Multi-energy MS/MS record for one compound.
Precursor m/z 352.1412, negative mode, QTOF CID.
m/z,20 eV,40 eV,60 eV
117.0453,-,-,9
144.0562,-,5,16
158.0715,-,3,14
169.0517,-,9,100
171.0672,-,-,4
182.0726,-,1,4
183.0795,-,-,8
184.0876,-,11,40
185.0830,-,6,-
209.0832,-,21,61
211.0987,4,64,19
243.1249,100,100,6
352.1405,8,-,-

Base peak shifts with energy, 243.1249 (C13H15N4O-) first, then 169.0517 (C9H5N4-) at the top of the ramp.
What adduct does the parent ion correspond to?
[M-H]-
Major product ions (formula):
243.1249 C13H15N4O-, 211.0987 C12H11N4-, 209.0832 C12H9N4-, 184.0876 C11H10N3-, 169.0517 C9H5N4-, 158.0715 C9H8N3-, 144.0562 C8H6N3-
Proposed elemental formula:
C18H19N5O3
Annotation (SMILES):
COC1CC(c2nc(-c3cccnc3)c[nH]2)N(C(=O)Cc2ccon2)C1
